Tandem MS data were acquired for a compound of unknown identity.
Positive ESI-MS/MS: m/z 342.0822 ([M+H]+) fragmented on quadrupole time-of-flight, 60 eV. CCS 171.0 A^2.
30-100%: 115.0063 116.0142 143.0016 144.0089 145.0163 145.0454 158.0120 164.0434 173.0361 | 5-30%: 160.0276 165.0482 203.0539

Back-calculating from [M+H]+, 342.0822 - 1.0073 yields a neutral mass of 341.0749 Da.
Of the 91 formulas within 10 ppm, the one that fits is C15H14ClF2N3O2 (+1.9 ppm, RDBE 9).
Sub-formulas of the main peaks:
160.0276 C5H7ClN3O+, loss of C10H8F2O
158.0120 C5H5ClN3O+, loss of C10H10F2O
145.0163 C5H6ClN2O+, loss of C10H9F2NO
115.0063 C4H4ClN2+, loss of C11H11F2NO2
Everything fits c1(F)cc(C2CC(O)CN2c2nc(OC)ncc2Cl)ccc1F, a C15H14ClF2N3O2 molecule.
